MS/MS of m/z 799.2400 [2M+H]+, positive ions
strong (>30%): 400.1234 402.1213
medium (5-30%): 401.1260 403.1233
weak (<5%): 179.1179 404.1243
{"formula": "C18H20ClF2N3O3", "precursor_ion": "C36H41Cl2F4N6O6+", "fragments": "400.1234 C18H21ClF2N3O3+, 179.1179 C10H15N2O+", "smiles": "Cc1nc2c(n1CCO)CCC(NC(=O)c1cc(Cl)ccc1OC(F)F)C2", "instrument": "Bruker timsTOF Pro 2", "collision_energy": "stepped 20/40/60 eV", "ccs": "254.3"}
